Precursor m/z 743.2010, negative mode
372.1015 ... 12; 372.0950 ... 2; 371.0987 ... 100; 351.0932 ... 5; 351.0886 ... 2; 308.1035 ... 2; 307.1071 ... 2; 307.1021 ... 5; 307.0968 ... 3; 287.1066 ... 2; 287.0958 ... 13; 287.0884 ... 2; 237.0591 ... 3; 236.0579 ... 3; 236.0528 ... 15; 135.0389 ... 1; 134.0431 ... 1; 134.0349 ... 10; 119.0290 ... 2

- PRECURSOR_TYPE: [2M-H]-
- Neutral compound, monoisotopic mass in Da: 372.1045
- Which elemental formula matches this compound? C15H15F3N4O4
- Which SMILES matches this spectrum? O=c1n(CCC(=O)N2CC(C(=O)O)C(C(F)(F)F)C2)nc2ccccn12
- Which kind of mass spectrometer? Bruker timsTOF Pro 2
- Energy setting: 40 eV
- Collision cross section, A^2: 239.3
